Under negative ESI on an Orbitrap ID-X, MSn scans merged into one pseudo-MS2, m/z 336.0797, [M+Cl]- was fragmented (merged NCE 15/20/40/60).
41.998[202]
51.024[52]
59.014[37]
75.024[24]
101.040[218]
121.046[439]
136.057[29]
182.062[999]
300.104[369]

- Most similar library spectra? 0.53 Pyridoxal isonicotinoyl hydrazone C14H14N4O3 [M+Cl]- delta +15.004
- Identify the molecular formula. C17H16FNO3
- Fragment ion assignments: 300.104 C17H15FNO3-, 182.062 C9H9FNO2-, 121.046 C8H6F-
- What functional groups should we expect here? carboxylic acid, amide, benzene ring, aryl fluoride
- Structure, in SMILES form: O=C(O)CC(NC(=O)Cc1ccccc1)c1cccc(F)c1
